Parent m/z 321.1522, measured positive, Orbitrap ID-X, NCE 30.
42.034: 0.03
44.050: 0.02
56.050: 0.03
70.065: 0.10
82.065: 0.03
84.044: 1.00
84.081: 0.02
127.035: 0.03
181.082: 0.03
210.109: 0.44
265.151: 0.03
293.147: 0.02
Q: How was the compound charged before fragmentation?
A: [M+H]+
Q: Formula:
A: C16H18F2N4O
Q: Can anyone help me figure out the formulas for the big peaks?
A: 210.109 C12H14F2N+, 84.044 C4H6NO+, 82.065 C5H8N+, 70.065 C4H8N+, 56.050 C3H6N+, 42.034 C2H4N+
Q: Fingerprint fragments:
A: 84.081 = tetrahydropyridinium (piperidine type)
Q: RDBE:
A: 9
Q: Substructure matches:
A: amide, benzene ring, piperidine, aryl fluoride
Q: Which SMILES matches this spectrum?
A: Cn1cc(C(=O)N2CCC(Cc3ccc(F)c(F)c3)CC2)nn1
